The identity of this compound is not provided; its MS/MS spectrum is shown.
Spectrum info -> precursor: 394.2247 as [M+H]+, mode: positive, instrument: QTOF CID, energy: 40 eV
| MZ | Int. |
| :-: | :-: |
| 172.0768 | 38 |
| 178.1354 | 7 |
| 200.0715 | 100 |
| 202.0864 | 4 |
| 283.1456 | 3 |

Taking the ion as [M+H]+, the neutral mass is 394.2247 - 1.0073 = 393.2174 Da.
Formula: C22H27N5O2, +2.4 ppm, RDBE 12 (one of 45 candidates at 10 ppm).
Key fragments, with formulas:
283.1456 C17H19N2O2+, loss of C5H9N3
202.0864 C12H12NO2+, loss of C10H16N4
200.0715 C12H10NO2+, loss of C10H18N4
178.1354 C10H16N3+, loss of C12H12N2O2
172.0768 C11H10NO+, loss of C11H18N4O
Explained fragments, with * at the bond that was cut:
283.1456 *CCCC(C*)NC(=O)c1cc2ccc(OC)cc2nc1C
202.0864 *C(=O)c1cc2ccc(OC)cc2nc1C
200.0715 *C(=O)c1cc2ccc(OC)cc2nc1C
178.1354 *C1CCCN(c2cc(C)nn2C)C1
Assigned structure COc1ccc2cc(C(=O)NC3CCCN(c4cc(C)nn4C)C3)c(C)nc2c1; molecular formula C22H27N5O2.
